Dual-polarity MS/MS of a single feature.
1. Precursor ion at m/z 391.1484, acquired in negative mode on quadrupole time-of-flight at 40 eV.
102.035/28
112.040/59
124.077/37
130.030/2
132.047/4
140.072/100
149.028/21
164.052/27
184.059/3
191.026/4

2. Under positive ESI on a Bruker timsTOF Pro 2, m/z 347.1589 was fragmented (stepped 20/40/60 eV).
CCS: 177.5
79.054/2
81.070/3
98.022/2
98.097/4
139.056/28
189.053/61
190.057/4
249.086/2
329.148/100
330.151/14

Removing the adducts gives 346.1502 from 391.1484 as [M+HCOO]-, 346.1516 from 347.1589 as [M+H]+.
Anyone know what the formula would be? C16H21F3N2O3
Assign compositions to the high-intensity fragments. from the [M+HCOO]- precursor, 164.052 C9H7FNO-; 140.072 C7H10NO2-; 124.077 C7H10NO-; 112.040 C5H6NO2-
SMILES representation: COc1ccc(C(NC(=O)NCCC2(O)CCC2)C(F)(F)F)cc1
